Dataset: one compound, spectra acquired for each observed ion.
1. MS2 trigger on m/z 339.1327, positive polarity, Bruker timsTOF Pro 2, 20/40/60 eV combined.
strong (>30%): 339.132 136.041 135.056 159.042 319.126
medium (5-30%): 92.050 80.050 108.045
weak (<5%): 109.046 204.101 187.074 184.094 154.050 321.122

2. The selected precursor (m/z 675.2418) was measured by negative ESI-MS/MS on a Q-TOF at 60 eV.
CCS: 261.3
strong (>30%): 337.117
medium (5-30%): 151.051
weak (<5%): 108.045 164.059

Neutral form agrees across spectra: 338.1254 from 339.1327 as [M+H]+; 338.1245 from 675.2418 as [2M-H]-.
formula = C17H17F3N2O2
fragments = from the [M+H]+ precursor, 319.126 C17H17F2N2O2+; 159.042 C8H6F3+; 136.041 C7H6NO2+
smiles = Cc1cc(=O)c(C(=O)NCC(C)c2cccc(C(F)(F)F)c2)c[nH]1
